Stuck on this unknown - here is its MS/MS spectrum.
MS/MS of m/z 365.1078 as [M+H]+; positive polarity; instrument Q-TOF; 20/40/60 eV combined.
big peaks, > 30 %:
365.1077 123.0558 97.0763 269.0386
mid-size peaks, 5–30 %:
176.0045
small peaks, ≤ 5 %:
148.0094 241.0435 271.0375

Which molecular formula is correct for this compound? C19H16N4O2S. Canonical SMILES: Cc1cc(C(=O)Nc2nc3ccc(Oc4ccccc4)cc3s2)n(C)n1.
